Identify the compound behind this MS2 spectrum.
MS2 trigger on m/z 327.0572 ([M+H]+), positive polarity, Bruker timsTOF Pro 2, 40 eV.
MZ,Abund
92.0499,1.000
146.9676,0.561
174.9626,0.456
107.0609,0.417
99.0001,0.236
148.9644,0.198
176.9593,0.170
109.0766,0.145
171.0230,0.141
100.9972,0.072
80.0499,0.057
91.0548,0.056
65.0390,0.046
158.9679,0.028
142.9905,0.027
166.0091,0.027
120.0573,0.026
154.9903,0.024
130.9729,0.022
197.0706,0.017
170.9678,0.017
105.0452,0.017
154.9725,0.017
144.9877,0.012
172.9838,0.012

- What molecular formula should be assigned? C14H15ClN2O3S
- Which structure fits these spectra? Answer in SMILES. CCOc1ccc(Cl)cc1S(=O)(=O)NCc1ccccn1
